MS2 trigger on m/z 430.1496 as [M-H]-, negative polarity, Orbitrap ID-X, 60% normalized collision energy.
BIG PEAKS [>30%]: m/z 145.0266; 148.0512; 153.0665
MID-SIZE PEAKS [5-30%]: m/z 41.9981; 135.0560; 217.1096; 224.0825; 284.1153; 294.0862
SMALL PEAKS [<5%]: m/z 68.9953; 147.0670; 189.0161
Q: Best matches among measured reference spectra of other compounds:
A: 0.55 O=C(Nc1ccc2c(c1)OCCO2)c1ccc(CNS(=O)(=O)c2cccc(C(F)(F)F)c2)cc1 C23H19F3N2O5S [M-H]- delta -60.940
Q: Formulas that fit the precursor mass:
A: C21H20F3N5O2 (-0.1 ppm), C21H28F3NOS2 (+1.0 ppm), C18H24ClF6N3 (+1.3 ppm), C23H24ClF2N3O (-1.7 ppm), C19H25F3N3O3P (-3.9 ppm); 84 CHNOPSFCl formulas within 5 ppm
Q: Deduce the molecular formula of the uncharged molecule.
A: C21H20F3N5O2
Q: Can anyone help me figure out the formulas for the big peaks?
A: 294.0862 C14H11F3N3O-; 148.0512 C7H6N3O-; 145.0266 C7H4F3-; 135.0560 C7H7N2O-; 41.9981 CNO-
Q: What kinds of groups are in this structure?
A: amide, benzene ring, pyrazole, pyrimidine, trifluoromethyl
Q: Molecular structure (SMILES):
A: CC(C)c1cc(=O)nc(-n2nc(C3CC3)cc2NC(=O)c2ccccc2C(F)(F)F)[nH]1
